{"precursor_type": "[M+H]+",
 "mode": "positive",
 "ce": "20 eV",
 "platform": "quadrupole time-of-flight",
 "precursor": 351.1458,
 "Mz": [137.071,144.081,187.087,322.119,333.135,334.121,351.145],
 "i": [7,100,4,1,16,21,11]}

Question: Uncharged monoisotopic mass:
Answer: 350.1379
Question: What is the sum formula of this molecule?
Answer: C19H18N4O3
Question: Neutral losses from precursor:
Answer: H3N (ammonia) to 334.121, H2O (water) to 333.135
Question: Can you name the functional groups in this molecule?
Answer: amide, benzene ring, indole
Question: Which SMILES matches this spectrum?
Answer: c12ccccc1[nH]cc2CCNC(=O)C(=O)Nc1ccc(C(N)=O)cc1
